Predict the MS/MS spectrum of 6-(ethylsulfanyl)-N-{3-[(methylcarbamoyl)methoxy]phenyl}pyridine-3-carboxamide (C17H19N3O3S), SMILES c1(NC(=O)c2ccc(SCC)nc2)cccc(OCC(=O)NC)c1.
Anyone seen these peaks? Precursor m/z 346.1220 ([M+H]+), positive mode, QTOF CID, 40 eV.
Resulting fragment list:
Minor, below 5%: [328.111 [C17H18N3O2S+]	138.038 [C7H8NS+]	257.074 [C14H13N2OS+]	105.058 [C7H7N+]]
Moderate, 5-30%: [138.001 [C6H4NOS+]	110.006 [C5H4NS+]	275.085 [C14H15N2O2S+]	247.054 [C12H11N2O2S+]	168.030]
Major, above 30% of base peak: [166.033 [C8H8NOS+]]
